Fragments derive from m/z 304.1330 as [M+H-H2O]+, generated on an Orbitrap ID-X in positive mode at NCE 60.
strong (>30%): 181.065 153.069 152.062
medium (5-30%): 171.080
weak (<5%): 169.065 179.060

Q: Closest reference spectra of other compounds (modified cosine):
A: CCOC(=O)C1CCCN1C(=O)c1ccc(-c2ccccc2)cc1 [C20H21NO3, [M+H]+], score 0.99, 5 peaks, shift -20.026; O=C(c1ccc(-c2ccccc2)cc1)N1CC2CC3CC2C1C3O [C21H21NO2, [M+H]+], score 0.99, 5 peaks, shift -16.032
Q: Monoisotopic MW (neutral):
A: 321.1365
Q: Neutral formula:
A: C20H19NO3
Q: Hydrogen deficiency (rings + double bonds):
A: 12
Q: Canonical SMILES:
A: CC(O)(CNC(=O)c1ccc(-c2ccccc2)cc1)c1ccco1
